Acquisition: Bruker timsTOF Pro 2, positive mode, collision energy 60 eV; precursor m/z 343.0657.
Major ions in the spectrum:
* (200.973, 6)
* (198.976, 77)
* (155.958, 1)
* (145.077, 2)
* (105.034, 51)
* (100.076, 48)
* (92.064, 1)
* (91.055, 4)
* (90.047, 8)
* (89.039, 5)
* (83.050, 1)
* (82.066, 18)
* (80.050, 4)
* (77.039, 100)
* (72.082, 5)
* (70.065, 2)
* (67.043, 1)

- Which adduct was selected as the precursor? [M+H]+
- Give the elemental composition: C14H19BrN2O3
- Translate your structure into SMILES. COc1ccc(CNC(=O)C2NCCOC2C)cc1Br
